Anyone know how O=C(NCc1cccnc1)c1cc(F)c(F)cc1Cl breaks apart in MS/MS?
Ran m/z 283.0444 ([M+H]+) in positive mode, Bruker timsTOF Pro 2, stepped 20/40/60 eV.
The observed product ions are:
# above 30% of base peak
174.977	283.045
# 5-30%
80.050	92.050	93.057	96.984	112.012	146.981
# below 5%
107.061	230.065
CCS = 163.0
